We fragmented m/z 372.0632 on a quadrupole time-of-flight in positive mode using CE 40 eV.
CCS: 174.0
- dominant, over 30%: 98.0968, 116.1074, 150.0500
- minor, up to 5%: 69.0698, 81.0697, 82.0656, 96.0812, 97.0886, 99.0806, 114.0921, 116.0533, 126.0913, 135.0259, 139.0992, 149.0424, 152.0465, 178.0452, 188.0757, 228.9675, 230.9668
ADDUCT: [M+H]+
NEUTRAL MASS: 371.0555
FORMULA: C16H22BrNO2S
PRECURSOR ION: C16H23BrNO2S+
SMILES: Cc1cc(SCC(=O)N2CCC(C)C2CO)c(C)cc1Br
NAME: 2-[(4-bromo-2,5-dimethylphenyl)sulfanyl]-1-[2-(hydroxymethyl)-3-methylpyrrolidin-1-yl]ethan-1-one
